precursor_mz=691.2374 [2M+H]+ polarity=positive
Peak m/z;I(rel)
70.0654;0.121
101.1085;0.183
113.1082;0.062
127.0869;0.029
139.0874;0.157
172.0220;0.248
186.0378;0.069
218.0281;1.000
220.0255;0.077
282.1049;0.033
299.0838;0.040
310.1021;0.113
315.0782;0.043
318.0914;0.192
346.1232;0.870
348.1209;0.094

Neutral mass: 345.1147. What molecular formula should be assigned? C17H19N3O3S. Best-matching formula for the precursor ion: C34H39N6O6S2+. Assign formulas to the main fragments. 218.0281 C11H8NO2S+; 172.0220 C10H6NS+; 139.0874 C7H11N2O+; 113.1082 C6H13N2+; 101.1085 C5H13N2+; 70.0654 C4H8N+. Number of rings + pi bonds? 10. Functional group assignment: amide; secondary amine; aniline nitrogen; sulfonamide; benzene ring; pyrrolidine. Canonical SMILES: N1(CC(=O)N2CCC(NC)C2)c2cccc3cccc(c23)S1(=O)=O. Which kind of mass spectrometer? Bruker timsTOF Pro 2. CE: 60 eV. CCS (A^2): 246.0.
